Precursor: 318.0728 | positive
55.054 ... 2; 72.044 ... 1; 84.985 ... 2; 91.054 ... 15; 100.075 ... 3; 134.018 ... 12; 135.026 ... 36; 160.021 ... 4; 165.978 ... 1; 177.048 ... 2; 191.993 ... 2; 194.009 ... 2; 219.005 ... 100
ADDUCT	[M+H]+
FORMULA	C15H15N3OS2
FRAGMENTS	219.005 C10H7N2S2+; 160.021 C9H6NS+; 100.075 C5H10NO+
GROUPS	amide; benzene ring; thiazole
NAME	N-[(4-phenyl-1,3-thiazol-2-yl)carbamothioyl]cyclobutanecarboxamide
SMILES	O=C(NC(=S)Nc1nc(-c2ccccc2)cs1)C1CCC1
INSTRUMENT	Orbitrap ID-X
COLLISION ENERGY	NCE 60
